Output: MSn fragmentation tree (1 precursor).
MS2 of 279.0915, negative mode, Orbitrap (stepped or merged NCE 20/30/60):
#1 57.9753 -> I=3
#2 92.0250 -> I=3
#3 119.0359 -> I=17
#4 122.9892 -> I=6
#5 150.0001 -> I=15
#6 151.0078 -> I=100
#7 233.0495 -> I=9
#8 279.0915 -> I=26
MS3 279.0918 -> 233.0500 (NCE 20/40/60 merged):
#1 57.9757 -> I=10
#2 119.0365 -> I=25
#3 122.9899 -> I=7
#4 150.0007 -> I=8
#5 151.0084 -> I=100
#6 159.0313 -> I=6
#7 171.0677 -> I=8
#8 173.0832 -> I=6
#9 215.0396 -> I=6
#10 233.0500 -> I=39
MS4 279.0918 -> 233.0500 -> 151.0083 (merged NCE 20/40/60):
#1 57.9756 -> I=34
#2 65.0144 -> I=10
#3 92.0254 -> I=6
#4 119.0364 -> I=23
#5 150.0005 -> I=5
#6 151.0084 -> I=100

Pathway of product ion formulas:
C12H15N4O2S- -(C2H6O)-> C10H9N4OS- -(C5H6O)-> C5H3N4S-
Question: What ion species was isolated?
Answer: [M-H]-
Question: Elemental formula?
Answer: C12H16N4O2S
Question: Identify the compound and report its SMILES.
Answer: CCOC(=O)CCC(C)Sc1nc2ncncc2[nH]1
Question: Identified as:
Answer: ethyl 4-(7H-purin-8-ylsulfanyl)pentanoate
